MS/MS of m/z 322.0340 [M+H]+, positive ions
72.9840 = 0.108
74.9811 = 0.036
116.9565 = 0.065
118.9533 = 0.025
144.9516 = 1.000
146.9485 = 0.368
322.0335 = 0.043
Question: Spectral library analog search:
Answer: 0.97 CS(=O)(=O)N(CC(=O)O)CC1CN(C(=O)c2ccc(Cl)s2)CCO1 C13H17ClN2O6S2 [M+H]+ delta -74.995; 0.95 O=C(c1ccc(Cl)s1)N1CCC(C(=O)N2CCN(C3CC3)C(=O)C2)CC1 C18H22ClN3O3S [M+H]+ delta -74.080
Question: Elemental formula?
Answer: C12H16ClNO3S2
Question: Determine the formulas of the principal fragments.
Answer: 144.9516 C5H2ClOS+, 116.9565 C4H2ClS+
Question: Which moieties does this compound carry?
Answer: amide, sulfone, thiophene, aryl chloride
Question: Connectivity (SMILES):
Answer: CC(CS(C)(=O)=O)N(C(=O)c1ccc(Cl)s1)C1CC1
Question: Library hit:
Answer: 5-chloro-N-cyclopropyl-N-(1-methanesulfonylpropan-2-yl)thiophene-2-carboxamide
Question: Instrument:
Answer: Bruker timsTOF Pro 2
Question: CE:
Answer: stepped 20/40/60 eV
Question: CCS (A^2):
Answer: 162.3
